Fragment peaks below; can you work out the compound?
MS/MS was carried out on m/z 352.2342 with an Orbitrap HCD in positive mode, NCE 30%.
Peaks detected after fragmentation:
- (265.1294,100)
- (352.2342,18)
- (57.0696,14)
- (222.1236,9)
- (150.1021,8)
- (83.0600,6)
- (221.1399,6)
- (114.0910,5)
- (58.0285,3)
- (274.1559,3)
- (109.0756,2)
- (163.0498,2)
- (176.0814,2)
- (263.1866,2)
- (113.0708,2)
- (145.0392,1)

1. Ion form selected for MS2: [M+H]+
2. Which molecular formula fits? C17H29N5O3
3. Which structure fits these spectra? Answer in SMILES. COCC(=O)NC1CN(C(=O)N(C)CC(C)C)CC1c1nccn1C
